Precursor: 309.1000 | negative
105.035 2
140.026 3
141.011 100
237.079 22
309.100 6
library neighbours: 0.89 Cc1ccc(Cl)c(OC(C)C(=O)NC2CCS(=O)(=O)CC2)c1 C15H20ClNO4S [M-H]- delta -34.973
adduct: [M-H]-
candidate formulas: C14H19N2O4P (-3.1 ppm), C15H19ClN2O3 (-3.7 ppm), C10H16F2N4O5 (-5.2 ppm), C13H20F2O4S (+7.2 ppm); 45 CHNOPSFCl formulas within 10 ppm
formula: C15H19ClN2O3
smiles: Cc1cc(Cl)ccc1OC(C)C(=O)NC1CCC(=O)NC1
instrument: Bruker timsTOF Pro 2
collision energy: stepped 20/40/60 eV
ccs: 174.8
